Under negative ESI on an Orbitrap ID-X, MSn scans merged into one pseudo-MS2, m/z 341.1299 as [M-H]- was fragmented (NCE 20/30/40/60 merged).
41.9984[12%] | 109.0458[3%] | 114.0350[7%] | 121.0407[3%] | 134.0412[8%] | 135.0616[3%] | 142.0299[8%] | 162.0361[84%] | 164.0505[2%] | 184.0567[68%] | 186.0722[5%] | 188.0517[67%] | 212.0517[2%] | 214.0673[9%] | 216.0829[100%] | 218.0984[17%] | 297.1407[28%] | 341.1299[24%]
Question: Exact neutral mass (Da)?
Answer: 342.1380
Question: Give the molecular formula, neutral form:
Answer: C19H19FN2O3
Question: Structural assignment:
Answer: O=C(O)c1cccc(C(=O)N2CCCCC2Cc2ccc(F)cc2)n1
